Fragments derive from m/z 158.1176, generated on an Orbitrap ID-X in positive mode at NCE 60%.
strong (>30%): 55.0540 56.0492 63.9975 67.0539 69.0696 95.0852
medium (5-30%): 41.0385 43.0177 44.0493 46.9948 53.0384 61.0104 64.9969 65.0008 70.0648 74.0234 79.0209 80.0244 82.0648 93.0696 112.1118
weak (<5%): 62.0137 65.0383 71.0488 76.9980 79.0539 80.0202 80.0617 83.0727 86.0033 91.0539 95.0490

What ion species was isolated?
[M+H]+
Give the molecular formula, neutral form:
C8H15NO2
